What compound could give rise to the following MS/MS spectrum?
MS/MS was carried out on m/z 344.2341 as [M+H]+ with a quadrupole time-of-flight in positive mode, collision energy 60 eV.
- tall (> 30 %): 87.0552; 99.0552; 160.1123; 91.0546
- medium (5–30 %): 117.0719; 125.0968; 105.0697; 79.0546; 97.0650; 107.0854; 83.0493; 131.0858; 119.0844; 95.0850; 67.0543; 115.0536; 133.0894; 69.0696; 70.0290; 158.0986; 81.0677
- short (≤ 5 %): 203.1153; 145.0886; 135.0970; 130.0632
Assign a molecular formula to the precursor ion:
C20H30N3O2+
What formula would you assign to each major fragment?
160.1123 C11H14N+; 125.0968 C8H13O+; 117.0719 C9H9+; 105.0697 C8H9+; 99.0552 C4H7N2O+; 91.0546 C7H7+; 87.0552 C3H7N2O+; 79.0546 C6H7+
Composition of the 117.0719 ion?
C9H9+
Fingerprint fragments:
91.0546 = benzyl/tropylium
Which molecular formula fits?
C20H29N3O2
Identify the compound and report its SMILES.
CC1(C)C(NC(=O)NCCN2CCc3ccccc3C2)C2CCOC21
